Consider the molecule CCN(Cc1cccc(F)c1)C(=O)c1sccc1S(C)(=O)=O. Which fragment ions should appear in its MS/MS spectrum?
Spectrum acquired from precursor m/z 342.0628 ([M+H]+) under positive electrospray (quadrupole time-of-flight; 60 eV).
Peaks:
69.987 2
83.030 24
89.039 3
97.982 4
109.045 100
109.983 5
125.977 4
126.985 9
188.968 4
